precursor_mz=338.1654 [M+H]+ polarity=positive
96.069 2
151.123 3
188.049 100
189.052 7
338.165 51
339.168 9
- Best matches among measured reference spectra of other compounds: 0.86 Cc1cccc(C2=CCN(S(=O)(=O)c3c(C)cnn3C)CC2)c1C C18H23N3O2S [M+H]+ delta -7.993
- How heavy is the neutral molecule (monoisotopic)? 337.1572
- Candidate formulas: C13H28N3O3PS (-2.3 ppm), C15H23N5O2S (+2.6 ppm), C22H24ClN (-4.8 ppm), C10H23F4N5OS (+6.5 ppm), C14H27NO6S (+6.6 ppm); 39 CHNOPSFCl formulas within 10 ppm
- Identify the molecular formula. C15H23N5O2S
- Annotate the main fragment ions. 151.123 C9H15N2+
- Ring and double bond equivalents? 7
- Compound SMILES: Cn1cnc(CCNS(=O)(=O)c2cn(C)nc2C2CCCC2)c1
- Instrument: Bruker timsTOF Pro 2
- Energy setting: 20 eV
- Collision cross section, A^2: 184.4
